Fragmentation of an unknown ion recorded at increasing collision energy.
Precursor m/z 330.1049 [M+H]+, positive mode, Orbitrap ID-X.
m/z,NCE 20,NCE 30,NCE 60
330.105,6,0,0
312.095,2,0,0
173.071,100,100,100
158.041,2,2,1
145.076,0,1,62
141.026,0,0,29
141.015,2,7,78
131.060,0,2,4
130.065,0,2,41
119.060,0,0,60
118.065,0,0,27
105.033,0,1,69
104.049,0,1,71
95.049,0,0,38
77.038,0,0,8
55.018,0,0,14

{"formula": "C17H13F2N3O2", "smiles": "O=C(NCCc1nnc(-c2ccccc2)o1)c1ccc(F)c(F)c1"}
